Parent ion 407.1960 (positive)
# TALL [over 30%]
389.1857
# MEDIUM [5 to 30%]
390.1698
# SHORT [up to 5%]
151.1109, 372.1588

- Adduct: [M+H]+
- What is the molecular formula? C24H26N2O4
- Detected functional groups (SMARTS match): amide; alcohol; benzene ring
- Molecular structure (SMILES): O(c1ccc(NC(=O)C23CC4CC(CC(O)(C4)C2)C3)cc1)c1cccc(C(N)=O)c1
- MS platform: Orbitrap ID-X
- Energy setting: NCE 20
